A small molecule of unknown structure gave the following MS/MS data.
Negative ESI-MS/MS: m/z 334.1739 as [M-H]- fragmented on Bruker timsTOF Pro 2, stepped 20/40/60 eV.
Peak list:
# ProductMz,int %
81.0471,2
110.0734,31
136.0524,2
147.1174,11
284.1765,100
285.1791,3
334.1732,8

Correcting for [M-H]-, the parent compound comes out at 334.1739 + 1.0073 = 335.1812 Da.
Elemental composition C18H23F2N3O (+0.8 ppm, RDBE 8), picked from 28 formulas within 10 ppm.
Fragment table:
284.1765 C17H22N3O-, loss of CF2
147.1174 C11H15-, loss of C7H7F2N3O
Observed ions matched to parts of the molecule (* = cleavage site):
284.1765 *n1ccnc1CCNC(=O)C(c1ccccc1)C(C)CC
147.1174 *C(c1ccccc1)C(C)CC
The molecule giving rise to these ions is N(CCc1nccn1C(F)F)C(=O)C(c1ccccc1)C(C)CC (C18H23F2N3O).
